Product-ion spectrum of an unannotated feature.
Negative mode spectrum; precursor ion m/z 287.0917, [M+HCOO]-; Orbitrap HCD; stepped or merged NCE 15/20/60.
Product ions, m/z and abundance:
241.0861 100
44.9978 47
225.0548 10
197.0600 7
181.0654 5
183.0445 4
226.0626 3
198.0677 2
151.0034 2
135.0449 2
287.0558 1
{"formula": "C15H14O3", "class": "Phenylpropanoids and polyketides > Stilbenes", "np_class": "Shikimates and Phenylpropanoids / Stilbenoids", "smiles": "COc1cc(O)cc(C=Cc2cccc(O)c2)c1", "name": "Thunalbene"}
